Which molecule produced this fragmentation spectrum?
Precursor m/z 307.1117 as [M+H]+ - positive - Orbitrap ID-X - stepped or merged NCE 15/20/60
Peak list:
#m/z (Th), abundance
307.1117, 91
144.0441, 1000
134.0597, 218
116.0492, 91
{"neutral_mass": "306.1038", "precursor_ion": "C15H19N2O3S+", "formula": "C15H18N2O3S", "rdbe": "8", "smiles": "CS(=O)(=O)C1CCCN(C(=O)c2ccc3cc[nH]c3c2)C1"}
